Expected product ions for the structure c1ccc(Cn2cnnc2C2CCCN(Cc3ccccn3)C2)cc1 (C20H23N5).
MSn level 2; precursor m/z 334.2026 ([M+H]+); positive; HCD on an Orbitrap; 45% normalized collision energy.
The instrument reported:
mz,intensity,formula
91.0539,100,C7H7+
334.2029,16,C20H24N5+
242.1404,15,C13H16N5+
151.0976,10,C7H11N4+
255.1609,6,C15H19N4+
150.0898,5,C7H10N4+
93.0571,4,C6H7N+
226.1336,4,C14H16N3+
135.0915,3,C8H11N2+
